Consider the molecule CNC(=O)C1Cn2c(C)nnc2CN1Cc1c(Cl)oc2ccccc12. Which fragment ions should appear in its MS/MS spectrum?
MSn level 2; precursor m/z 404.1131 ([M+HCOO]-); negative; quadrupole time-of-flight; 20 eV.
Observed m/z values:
239.0950 (rel. int. 118) "C12H16ClN2O-" / 265.1107 (rel. int. 385) / 322.1309 (rel. int. 1000) "C17H16N5O2-" / 341.1068 (rel. int. 180) / 341.1531 (rel. int. 21) / 358.1057 (rel. int. 303) "C17H17ClN5O2-"
CCS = 194.9
